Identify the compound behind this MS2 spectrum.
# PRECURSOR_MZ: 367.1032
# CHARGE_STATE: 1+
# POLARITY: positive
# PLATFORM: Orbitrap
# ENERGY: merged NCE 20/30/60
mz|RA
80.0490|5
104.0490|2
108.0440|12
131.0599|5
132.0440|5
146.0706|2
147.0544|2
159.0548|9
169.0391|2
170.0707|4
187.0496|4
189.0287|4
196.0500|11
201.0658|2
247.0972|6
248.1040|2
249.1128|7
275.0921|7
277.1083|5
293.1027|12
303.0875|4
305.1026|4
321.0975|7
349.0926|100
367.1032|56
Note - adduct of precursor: [M+H]+. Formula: C18H14N4O5. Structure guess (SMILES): O=C(O)c1ccc(Nc2nccc(Nc3ccc(O)c(C(=O)O)c3)n2)cc1.
